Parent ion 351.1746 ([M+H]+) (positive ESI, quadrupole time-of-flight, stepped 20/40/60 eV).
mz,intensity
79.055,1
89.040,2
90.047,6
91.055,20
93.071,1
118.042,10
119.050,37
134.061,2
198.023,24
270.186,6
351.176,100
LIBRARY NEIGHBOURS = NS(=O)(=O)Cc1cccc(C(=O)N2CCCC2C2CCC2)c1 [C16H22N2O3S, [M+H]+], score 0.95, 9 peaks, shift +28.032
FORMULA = C18H26N2O3S
DIAGNOSTIC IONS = 91.055 = benzyl/tropylium
SMILES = NS(=O)(=O)Cc1cccc(C(=O)N2CCCC2C2CCCCC2)c1
